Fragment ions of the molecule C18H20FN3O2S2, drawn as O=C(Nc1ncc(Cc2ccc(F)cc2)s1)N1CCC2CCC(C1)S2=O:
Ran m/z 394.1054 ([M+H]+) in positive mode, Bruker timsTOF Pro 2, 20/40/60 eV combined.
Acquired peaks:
394.107 (97.0) C18H21FN3O2S2+
235.035 (100.0) C11H8FN2OS+
186.059 (2.3) C8H12NO2S+
160.080 (25.4) C7H14NOS+
142.069 (3.0)
109.046 (12.0) C7H6F+
98.097 (4.2)
89.006 (6.1) C3H5OS+
Collision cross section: 198.0
